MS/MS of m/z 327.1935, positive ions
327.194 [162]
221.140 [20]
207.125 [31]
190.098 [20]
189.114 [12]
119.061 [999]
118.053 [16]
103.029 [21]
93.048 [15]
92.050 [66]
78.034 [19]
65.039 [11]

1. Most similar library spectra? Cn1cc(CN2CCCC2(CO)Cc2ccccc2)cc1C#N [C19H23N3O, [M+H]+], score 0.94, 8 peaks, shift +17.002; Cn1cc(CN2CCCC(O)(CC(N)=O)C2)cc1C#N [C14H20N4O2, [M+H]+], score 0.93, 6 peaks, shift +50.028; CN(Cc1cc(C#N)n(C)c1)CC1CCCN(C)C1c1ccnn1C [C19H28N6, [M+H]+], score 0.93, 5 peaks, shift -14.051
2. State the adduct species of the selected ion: [M+H]+
3. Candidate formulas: C16H26F4O2 (-2.1 ppm), C17H22N6O (+2.2 ppm), C16H27ClN4O (-3.4 ppm), C16H32ClFOS (+4.8 ppm), C22H24F2 (+5.0 ppm); 33 CHNOPSFCl formulas within 10 ppm
4. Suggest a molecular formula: C17H22N6O
5. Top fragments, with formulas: 207.125 C10H15N4O+; 119.061 C7H7N2+; 92.050 C6H6N+
6. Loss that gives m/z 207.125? C7H8N2
7. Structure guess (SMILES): Cn1cc(CNCC2CCC(c3nc(C4CC4)n[nH]3)O2)cc1C#N
8. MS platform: Bruker timsTOF Pro 2
9. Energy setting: stepped 20/40/60 eV
10. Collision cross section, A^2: 181.0
